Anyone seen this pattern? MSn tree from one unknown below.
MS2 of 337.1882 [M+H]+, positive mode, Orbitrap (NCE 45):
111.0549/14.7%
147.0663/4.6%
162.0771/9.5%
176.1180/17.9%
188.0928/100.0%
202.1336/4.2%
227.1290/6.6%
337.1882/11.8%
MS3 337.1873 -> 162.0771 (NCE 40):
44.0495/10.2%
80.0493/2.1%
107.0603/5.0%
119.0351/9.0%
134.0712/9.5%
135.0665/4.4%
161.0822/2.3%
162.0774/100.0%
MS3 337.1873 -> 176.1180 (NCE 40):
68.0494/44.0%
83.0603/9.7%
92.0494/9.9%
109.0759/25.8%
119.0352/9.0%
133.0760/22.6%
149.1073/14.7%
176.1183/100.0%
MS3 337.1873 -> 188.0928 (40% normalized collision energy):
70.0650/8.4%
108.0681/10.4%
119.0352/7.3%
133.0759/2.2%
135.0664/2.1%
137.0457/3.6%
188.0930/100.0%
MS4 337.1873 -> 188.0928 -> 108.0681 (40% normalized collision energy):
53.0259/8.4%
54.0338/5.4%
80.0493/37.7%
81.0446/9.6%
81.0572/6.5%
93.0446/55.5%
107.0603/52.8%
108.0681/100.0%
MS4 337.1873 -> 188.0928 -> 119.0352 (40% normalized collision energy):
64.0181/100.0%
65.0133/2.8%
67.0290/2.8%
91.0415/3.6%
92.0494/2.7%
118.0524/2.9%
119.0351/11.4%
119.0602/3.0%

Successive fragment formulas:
C17H21N8+ -(C10H13N3)-> C7H8N5+
C17H21N8+ -(C7H7N5)-> C10H14N3+
C17H21N8+ -(C8H11N3)-> C9H10N5+ -(C3H2N3)-> C6H8N2+
C17H21N8+ -(C8H11N3)-> C9H10N5+ -(C4H7N)-> C5H3N4+
Candidate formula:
C17H20N8
SMILES:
Cc1cc(N2CCN(c3ncnc4[nH]ncc34)CC2)nc(C2CC2)n1
